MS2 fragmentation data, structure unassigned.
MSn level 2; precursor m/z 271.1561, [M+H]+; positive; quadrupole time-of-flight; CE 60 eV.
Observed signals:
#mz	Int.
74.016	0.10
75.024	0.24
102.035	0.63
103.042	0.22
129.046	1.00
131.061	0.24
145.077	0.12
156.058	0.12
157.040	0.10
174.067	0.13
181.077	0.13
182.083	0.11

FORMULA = C15H18N4O
SMILES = CC1(C)NCCC1NC(=O)c1ccnc2ccncc12
